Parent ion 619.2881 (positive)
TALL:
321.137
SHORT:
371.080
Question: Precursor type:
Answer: [2M+Na]+
Question: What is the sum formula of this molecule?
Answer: C15H20F2N2O2
Question: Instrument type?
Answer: Bruker timsTOF Pro 2
Question: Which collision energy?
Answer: 40 eV
Question: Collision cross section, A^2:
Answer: 232.5
